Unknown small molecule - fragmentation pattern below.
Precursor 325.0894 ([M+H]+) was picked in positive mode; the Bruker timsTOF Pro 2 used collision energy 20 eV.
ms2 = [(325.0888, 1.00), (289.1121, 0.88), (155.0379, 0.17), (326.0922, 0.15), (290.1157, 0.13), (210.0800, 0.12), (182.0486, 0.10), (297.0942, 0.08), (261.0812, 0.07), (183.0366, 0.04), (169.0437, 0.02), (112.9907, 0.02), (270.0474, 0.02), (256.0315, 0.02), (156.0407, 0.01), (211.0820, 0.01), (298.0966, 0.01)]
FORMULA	C14H17ClN4OS
SMILES	CCN(C(=O)c1nc(C(C)C)ncc1Cl)c1nc(C)cs1
